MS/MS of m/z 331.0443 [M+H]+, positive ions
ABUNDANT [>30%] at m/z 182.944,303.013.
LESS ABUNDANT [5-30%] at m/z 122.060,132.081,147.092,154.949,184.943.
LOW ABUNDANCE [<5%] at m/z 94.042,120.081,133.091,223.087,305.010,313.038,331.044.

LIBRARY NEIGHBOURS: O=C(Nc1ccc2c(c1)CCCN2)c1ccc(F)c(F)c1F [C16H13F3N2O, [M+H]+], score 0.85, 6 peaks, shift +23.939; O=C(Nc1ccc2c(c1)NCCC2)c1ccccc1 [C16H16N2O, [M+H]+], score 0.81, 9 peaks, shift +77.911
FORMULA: C16H15BrN2O
NEUTRAL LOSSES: C2H4 (ethylene) to 303.013
GROUPS: amide; aniline nitrogen; benzene ring; aryl bromide
SMILES: O=C(Nc1ccc2c(c1)CCCN2)c1ccccc1Br
INSTRUMENT: Bruker timsTOF Pro 2
COLLISION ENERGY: 40 eV
CCS: 168.1
